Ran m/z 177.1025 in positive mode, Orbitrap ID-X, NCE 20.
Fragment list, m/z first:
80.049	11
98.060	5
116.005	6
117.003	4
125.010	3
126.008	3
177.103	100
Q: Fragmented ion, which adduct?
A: [M+H]+
Q: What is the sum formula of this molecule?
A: C10H12N2O
Q: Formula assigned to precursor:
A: C10H13N2O+
Q: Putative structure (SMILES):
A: CN1C(=O)CCC1c1cccnc1
Q: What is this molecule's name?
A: cotinine
Q: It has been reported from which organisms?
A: Nicotiana tabacum, Nicotiana alata
